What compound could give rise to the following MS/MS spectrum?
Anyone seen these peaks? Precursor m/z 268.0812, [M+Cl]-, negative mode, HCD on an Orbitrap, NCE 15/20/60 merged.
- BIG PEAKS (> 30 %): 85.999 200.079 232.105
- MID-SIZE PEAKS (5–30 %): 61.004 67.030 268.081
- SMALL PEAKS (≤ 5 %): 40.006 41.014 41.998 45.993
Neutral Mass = 233.1124
Fragments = 232.105 C7H14N5O4-, 200.079 C6H10N5O3-, 85.999 CN3O2-, 67.030 C3H3N2-, 61.004 HN2O2-, 45.993 NO2-, 41.014 CHN2-
Neutral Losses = ClH (hydrogen chloride) to 232.105
Formula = C7H15N5O4
Groups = ester, methoxy, primary amine, nitro, guanidine
Smiles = COC(=O)C(N)CCCN=C(N)N[N+](=O)[O-]
